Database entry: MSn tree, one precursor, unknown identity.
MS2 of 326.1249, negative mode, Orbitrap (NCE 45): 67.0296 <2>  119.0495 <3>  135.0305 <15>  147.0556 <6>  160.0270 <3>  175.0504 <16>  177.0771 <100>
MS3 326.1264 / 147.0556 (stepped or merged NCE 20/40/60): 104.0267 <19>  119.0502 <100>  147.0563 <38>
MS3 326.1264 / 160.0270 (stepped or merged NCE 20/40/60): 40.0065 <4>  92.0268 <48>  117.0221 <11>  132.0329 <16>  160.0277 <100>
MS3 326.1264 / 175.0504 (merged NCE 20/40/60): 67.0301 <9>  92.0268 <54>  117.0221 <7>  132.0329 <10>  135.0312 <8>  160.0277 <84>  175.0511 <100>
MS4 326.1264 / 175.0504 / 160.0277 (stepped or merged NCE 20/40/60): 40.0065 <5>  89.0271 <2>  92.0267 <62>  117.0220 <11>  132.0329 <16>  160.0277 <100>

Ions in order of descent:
C16H16N5O3-, minus C8H9N3O2 gives C8H7N2O-
C16H16N5O3-, minus C10H14O2 gives C6H2N5O-
C16H16N5O3-, minus C7H9N3O gives C9H7N2O2-, minus CH3 gives C8H4N2O2-
Adduct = [M-H]-
Formula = C16H17N5O3
Smiles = COc1cccc(-c2nnc(NC(=O)c3ccnn3C(C)C)o2)c1
